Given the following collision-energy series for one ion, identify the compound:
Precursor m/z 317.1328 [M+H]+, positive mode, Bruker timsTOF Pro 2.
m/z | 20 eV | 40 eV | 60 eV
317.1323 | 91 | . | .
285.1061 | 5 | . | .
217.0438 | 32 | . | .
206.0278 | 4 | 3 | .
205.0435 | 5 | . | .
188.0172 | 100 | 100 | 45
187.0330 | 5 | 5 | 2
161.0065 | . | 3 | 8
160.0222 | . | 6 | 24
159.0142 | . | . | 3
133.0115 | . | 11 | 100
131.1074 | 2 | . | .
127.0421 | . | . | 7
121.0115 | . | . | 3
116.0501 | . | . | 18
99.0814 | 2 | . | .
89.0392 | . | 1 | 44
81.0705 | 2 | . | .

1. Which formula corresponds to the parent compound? C17H20N2O2S
2. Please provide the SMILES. COCCC1(C)CN(C(=O)c2ncsc2-c2ccccc2)C1
